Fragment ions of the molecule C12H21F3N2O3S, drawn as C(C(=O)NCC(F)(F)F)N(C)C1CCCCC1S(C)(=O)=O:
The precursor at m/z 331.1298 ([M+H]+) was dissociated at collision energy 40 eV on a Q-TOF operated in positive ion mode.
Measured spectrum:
<peaks>
'204.106': 1.000
'81.070': 0.584
'124.113': 0.220
'81.001': 0.202
'79.054': 0.129
'171.075': 0.123
'251.137': 0.076
'206.104': 0.068
'84.081': 0.052
'111.104': 0.030
'110.096': 0.021
</peaks>
